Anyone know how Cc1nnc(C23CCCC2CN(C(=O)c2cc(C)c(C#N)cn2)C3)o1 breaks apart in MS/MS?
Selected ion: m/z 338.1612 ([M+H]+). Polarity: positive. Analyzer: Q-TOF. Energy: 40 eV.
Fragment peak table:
{117.045, 100} {145.040, 20} {165.103, 10} {338.162, 9} {135.056, 7} {90.034, 6} {296.151, 6} {192.114, 5} {108.081, 5} {267.125, 5} {174.067, 4} {135.092, 3}
Collision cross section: 181.9
